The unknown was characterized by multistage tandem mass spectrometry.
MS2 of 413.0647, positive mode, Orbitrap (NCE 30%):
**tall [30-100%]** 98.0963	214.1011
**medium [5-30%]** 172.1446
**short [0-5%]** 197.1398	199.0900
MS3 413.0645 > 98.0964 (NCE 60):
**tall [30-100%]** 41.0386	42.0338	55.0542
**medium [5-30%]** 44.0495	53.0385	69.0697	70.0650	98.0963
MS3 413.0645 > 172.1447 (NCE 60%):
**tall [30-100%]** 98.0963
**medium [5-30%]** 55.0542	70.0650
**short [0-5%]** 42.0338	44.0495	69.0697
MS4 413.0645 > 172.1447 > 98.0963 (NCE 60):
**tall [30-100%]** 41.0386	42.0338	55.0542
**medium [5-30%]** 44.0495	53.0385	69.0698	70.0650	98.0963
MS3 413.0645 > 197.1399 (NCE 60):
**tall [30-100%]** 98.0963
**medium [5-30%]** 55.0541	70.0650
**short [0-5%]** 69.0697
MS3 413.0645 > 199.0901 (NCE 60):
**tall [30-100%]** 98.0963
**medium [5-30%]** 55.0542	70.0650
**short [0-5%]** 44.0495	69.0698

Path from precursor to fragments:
C16H22BrN4O2S+ -(C10H10BrN3O2S)-> C6H12N+
C16H22BrN4O2S+ -(C8H4BrNOS)-> C8H18N3O+ -(C2H6N2O)-> C6H12N+
C16H22BrN4O2S+ -(C7H7BrN2O)-> C9H15N2OS+
1. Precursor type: [M+H]+
2. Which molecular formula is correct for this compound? C16H21BrN4O2S
3. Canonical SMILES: O=C(CCN1CCCCC1)NNC(=S)NC(=O)c1ccc(Br)cc1
